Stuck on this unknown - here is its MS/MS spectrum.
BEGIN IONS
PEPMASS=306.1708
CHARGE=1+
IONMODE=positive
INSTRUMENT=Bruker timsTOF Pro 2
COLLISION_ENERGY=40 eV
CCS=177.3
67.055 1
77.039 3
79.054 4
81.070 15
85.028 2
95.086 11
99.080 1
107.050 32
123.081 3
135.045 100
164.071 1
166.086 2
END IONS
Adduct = [M+H]+
Formula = C17H23NO4
Groups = carboxylic acid; amide; benzene ring
Smiles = CC1CCC(CCC(=O)N(C)Cc2ccc(C(=O)O)cc2)O1
Name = 4-{[N-methyl-3-(5-methyloxolan-2-yl)propanamido]methyl}benzoic acid
